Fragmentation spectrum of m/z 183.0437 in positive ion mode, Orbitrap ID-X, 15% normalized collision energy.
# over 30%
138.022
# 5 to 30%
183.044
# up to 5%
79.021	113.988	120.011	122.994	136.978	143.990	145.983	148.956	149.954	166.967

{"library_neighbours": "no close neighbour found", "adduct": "[M+H]+", "formula": "C4H10N2O4S", "fragments": "138.022 C3H8NO3S+", "class": "Organosulfonic acids and derivatives", "groups": "amide; secondary amine; sulfonic acid", "smiles": "C(NCCS(=O)(=O)O)C(N)=O"}
